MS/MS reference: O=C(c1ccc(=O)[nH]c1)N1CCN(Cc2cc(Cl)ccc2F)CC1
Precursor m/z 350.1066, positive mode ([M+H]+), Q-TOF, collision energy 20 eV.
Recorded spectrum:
{"peak_mz": [350.107, 307.065, 229.091, 227.075, 165.067, 143.007, 122.024], "relInt": [100, 5, 76, 3, 2, 2, 33]}
CCS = 185.5
